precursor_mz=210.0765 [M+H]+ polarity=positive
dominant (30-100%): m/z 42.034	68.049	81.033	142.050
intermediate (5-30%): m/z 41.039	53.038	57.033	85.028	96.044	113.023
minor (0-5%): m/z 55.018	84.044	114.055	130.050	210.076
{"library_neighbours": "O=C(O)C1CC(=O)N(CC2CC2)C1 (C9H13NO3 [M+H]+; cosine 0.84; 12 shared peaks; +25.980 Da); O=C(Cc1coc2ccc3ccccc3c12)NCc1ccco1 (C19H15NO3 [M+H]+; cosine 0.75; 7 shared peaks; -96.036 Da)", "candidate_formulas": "C10H11NO4 (+2.0 ppm), C8H13F2NOS (+3.0 ppm), C11H7N5 (-4.4 ppm); 4 CHNOPSFCl formulas within 5 ppm", "formula": "C10H11NO4", "groups": "carboxylic acid; lactam; furan", "smiles": "O=C(O)C1CC(=O)N(Cc2ccco2)C1", "instrument": "Orbitrap ID-X, MSn scans merged into one pseudo-MS2", "collision_energy": "merged NCE 15/20/40/60"}
